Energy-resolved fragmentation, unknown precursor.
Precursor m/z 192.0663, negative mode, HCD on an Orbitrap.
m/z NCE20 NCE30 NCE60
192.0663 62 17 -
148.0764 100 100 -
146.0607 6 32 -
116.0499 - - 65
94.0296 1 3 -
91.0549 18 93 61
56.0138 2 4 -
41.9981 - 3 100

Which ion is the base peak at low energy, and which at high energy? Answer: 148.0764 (C9H10NO-) and 41.9981 (CNO-), respectively.
Q: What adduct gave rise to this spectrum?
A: [M-H]-
Q: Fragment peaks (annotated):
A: 148.0764 C9H10NO-, 146.0607 C9H8NO-, 116.0499 C8H6N-, 91.0549 C7H7-, 41.9981 CNO-
Q: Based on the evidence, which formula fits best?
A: C10H11NO3
Q: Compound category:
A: Carboxylic acids and derivatives
Q: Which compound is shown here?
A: 3-Methylhippuric acid
Q: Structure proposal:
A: Cc1cccc(C(=O)NCC(=O)O)c1
